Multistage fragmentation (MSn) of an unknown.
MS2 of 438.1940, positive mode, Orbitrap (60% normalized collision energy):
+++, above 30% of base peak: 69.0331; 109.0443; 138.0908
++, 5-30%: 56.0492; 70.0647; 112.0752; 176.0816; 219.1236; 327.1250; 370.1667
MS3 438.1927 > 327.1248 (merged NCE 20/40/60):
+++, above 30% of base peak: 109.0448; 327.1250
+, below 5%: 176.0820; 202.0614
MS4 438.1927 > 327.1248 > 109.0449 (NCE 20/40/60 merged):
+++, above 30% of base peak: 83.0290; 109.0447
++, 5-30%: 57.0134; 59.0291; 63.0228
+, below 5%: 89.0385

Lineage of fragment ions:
C23H25FN5O3+ -(C6H9NO)-> C17H16FN4O2+ -(C10H10N4O2)-> C7H6F+
adduct	[M+H]+
formula	C23H24FN5O3
smiles	Cn1c(=O)n(Cc2ccccc2F)c(=O)c2c(N3CCN(C(=O)C4CC4)CC3)ccnc21
